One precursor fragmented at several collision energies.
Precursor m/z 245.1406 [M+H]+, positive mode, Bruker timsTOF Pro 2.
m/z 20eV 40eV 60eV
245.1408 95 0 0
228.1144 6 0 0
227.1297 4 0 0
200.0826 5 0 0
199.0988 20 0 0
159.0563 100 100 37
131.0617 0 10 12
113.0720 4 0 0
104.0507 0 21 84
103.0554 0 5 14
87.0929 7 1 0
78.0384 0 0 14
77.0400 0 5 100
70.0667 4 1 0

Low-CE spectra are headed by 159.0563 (C9H7N2O+); high-CE spectra are headed by 77.0400 (C6H5+).
Determine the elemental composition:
C13H16N4O
Connectivity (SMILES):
O=C(c1n[nH]c2ccc(C)cc12)N1CCC(N)C1
